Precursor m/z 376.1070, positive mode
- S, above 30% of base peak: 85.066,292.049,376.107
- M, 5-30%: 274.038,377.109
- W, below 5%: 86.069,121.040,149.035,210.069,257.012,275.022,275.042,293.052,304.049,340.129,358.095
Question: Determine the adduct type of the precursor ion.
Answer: [M+H]+
Question: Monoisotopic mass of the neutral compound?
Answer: 375.0986
Question: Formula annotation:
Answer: C18H18ClN3O4
Question: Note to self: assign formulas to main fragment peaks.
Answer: 292.049 C13H11ClN3O3+, 274.038 C13H9ClN3O2+, 210.069 C11H13ClNO+, 149.035 C7H5N2O2+, 85.066 C5H9O+
Question: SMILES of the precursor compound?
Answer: NC(=O)c1cccc(C(=O)Nc2cc(Cl)ccc2OCC2CCCO2)n1
Question: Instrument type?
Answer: Bruker timsTOF Pro 2
Question: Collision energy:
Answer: 20 eV
Question: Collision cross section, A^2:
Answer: 187.3
